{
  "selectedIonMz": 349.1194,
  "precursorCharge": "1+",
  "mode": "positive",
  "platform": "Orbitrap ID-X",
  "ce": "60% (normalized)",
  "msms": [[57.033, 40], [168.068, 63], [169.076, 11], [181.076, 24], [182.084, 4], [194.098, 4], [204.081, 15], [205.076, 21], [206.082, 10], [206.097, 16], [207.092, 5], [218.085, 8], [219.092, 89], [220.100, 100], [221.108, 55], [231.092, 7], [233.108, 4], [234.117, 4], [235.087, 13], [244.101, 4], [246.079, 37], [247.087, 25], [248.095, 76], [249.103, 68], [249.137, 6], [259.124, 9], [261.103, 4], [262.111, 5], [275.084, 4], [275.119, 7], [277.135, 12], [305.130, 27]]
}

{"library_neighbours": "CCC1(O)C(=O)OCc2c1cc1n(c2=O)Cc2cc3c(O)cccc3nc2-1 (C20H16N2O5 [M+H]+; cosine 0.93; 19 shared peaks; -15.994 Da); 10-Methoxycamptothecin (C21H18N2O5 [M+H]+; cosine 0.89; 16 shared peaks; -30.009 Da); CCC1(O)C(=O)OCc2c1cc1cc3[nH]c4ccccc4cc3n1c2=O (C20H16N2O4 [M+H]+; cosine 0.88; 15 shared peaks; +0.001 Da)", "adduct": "[M+H]+", "formula": "C20H16N2O4", "fragments": "305.130 C19H17N2O2+, 249.103 C16H13N2O+, 248.095 C16H12N2O+, 246.079 C16H10N2O+, 221.108 C15H13N2+, 220.100 C15H12N2+, 219.092 C15H11N2+, 57.033 C3H5O+", "np_class": "Alkaloids / Tryptophan alkaloids", "groups": "lactone, alcohol, benzene ring, pyridine", "smiles": "c1cccc2nc3c(cc12)Cn1c-3cc2c(c1=O)COC(=O)C2(O)CC", "name": "camptothecin", "reported_from": "Camptotheca acuminata, Nothapodytes nimmoniana, Ophiorrhiza pumila, among others"}
